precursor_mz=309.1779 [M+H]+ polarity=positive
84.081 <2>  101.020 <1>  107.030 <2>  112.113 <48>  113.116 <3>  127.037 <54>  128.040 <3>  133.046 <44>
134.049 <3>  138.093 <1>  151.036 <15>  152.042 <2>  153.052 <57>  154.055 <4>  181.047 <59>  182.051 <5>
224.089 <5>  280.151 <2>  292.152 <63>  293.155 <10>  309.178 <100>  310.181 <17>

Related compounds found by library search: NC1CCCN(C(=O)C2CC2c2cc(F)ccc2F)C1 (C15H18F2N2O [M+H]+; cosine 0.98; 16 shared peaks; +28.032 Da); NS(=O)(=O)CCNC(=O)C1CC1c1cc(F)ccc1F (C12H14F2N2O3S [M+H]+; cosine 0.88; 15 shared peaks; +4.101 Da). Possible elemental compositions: C17H22F2N2O (+2.0 ppm), C9H21FN8O3 (-4.7 ppm), C10H19F3N8 (+7.0 ppm), C12H25FN4O2S (+7.8 ppm), C16H24N2O4 (-9.7 ppm); 21 CHNOPSFCl formulas within 10 ppm. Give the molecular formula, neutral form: C17H22F2N2O. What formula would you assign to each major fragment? 292.152 C17H20F2NO+; 181.047 C10H7F2O+; 153.052 C9H7F2+; 127.037 C7H5F2+; 112.113 C7H14N+. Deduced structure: CC(N)C1CCCN(C(=O)C2CC2c2cc(F)ccc2F)C1. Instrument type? Bruker timsTOF Pro 2. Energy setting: stepped 20/40/60 eV. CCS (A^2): 174.4.
